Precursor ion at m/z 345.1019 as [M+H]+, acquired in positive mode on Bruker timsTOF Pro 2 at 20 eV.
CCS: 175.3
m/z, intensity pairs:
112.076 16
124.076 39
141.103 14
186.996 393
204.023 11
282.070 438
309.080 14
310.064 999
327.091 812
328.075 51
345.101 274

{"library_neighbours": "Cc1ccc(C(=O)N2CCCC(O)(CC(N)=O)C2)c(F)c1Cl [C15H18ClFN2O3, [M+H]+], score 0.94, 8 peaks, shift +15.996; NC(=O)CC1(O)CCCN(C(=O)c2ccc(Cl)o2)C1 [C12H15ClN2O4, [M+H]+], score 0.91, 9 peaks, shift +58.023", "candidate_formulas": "C15H18ClFN2O4 (+2.1 ppm), C18H14F2N2O3 (-7.6 ppm), C12H22ClFN2O4S (-7.7 ppm), C12H12N10OS (+8.7 ppm); 94 CHNOPSFCl formulas within 10 ppm", "formula": "C15H18ClFN2O4", "smiles": "COc1cc(Cl)c(F)c(C(=O)N2CCCC(O)(CC(N)=O)C2)c1"}
